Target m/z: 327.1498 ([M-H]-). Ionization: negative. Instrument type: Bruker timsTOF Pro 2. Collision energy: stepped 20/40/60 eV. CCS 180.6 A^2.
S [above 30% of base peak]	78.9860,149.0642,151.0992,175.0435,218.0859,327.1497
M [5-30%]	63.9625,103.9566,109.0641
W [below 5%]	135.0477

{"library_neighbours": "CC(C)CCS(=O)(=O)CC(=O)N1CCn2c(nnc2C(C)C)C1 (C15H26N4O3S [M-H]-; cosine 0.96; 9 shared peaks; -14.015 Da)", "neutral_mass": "328.1569", "formula": "C14H24N4O3S", "fragments": "218.0859 C9H16NO3S-, 175.0435 C7H11O3S-, 151.0992 C7H11N4-, 149.0642 C6H13O2S-, 135.0477 C5H11O2S-, 103.9566 C2O3S-, 78.9860 CH3O2S-, 63.9625 O2S-", "groups": "amide, sulfone", "smiles": "CCc1nnc2n1CCN(C(=O)CS(=O)(=O)CCC(C)C)C2"}
